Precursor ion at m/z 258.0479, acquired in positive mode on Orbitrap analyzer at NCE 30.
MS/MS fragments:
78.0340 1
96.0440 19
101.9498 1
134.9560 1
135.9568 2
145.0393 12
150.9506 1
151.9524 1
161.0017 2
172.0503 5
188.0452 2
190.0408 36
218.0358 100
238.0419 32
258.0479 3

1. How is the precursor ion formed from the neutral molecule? [M+H]+
2. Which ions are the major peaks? 238.0419 C10H6F2N3O2+; 218.0358 C10H5FN3O2+; 190.0408 C9H5FN3O+
3. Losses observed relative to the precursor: FH (hydrogen fluoride) to 238.0419
4. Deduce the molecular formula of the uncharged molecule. C10H6F3N3O2
5. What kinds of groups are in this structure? carboxylic acid, pyridine, pyrazole, trifluoromethyl
6. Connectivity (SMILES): O=C(O)c1cnn(-c2ccccn2)c1C(F)(F)F
